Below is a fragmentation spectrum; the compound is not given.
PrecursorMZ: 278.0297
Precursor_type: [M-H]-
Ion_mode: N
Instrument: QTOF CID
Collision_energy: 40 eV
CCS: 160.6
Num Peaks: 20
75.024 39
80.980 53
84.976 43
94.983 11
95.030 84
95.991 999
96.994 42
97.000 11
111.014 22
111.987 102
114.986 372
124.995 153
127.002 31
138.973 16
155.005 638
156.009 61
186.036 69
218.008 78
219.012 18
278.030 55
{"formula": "C13H10FNO3S", "smiles": "COC(=O)c1csc(NC(=O)c2cccc(F)c2)c1", "name": "methyl 5-(3-fluorobenzamido)thiophene-3-carboxylate"}
